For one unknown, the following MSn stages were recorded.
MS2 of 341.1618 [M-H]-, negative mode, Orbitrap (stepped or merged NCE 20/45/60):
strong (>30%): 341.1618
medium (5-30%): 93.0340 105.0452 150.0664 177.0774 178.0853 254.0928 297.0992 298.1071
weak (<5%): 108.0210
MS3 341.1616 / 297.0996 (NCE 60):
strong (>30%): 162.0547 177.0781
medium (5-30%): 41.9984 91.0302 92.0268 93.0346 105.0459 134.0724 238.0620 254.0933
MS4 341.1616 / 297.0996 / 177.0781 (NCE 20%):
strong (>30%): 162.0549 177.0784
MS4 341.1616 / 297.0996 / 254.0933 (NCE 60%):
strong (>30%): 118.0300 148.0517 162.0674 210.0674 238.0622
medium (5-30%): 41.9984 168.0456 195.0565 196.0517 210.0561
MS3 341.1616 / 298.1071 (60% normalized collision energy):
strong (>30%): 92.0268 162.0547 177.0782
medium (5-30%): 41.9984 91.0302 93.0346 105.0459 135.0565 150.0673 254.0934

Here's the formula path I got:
C18H21N4O3-, minus C3H8 gives C15H13N4O3-, minus C7H4O2 gives C8H9N4O-
C18H21N4O3-, minus C3H8 gives C15H13N4O3-, minus CHNO gives C14H12N3O2-
C18H21N4O3-, minus C3H7 gives C15H14N4O3-
Composition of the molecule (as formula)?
C18H22N4O3
Identify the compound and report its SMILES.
CC(C)Oc1ccc(C(=O)Nc2nn(C)c3c2C(C)CC(=O)N3)cc1
